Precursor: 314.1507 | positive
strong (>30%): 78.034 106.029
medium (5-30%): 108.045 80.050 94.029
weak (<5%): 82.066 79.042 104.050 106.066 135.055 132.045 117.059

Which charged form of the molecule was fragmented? [M+H]+
Possible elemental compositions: C12H22F3N3OS (-0.5 ppm), C17H19N3O3 (+2.5 ppm), C11H20N7O2P (+5.8 ppm), C10H24FN5OS2 (+8.9 ppm); 34 CHNOPSFCl formulas within 10 ppm
What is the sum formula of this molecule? C17H19N3O3
Product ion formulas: 108.045 C6H6NO+; 106.029 C6H4NO+; 94.029 C5H4NO+; 80.050 C5H6N+; 78.034 C5H4N+
Which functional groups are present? ester; amide; methoxy; pyridine; piperidine
Chemical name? methyl 1-[1-(pyridine-3-carbonyl)piperidin-4-yl]-1H-pyrrole-2-carboxylate
Proposed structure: COC(=O)c1cccn1C1CCN(C(=O)c2cccnc2)CC1
Which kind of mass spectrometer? Bruker timsTOF Pro 2
Which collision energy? 60 eV
CCS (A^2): 177.1
